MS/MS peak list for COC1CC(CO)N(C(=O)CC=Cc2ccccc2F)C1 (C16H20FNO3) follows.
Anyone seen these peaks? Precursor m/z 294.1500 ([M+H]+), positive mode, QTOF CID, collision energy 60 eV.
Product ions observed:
78.0339,"14"[C5H4N+] 82.0651,"20"[C5H8N+] 94.0654,"28"[C6H8N+] 109.0449,"67"[C7H6F+] 115.0545,"100"[C9H7+] 130.0654,"41"[C9H8N+] 133.0452,"54"[C9H6F+] 135.0609,"43"[C9H8F+]
CCS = 169.1
